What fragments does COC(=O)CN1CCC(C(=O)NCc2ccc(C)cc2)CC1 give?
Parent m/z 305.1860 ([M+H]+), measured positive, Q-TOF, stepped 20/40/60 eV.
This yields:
# +++ [30-100%]
105.0702 [C8H9+] 184.0976 [C9H14NO3+] 305.1863 [C17H25N2O3+]
# ++ [5-30%]
77.0386 [C6H5+] 96.0809 [C6H10N+] 124.0763 [C7H10NO+] 156.1025 [C8H14NO2+]
CCS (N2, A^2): 178.9
